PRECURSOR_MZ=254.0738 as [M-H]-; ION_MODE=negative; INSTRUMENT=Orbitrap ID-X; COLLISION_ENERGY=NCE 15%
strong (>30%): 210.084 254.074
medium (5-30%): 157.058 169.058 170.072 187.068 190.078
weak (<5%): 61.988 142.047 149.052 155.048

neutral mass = 255.0819
formula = C11H11F2N3O2
rdbe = 7
smiles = FC(F)c1cc(C)nc2c1c(C)nn2CC(=O)O
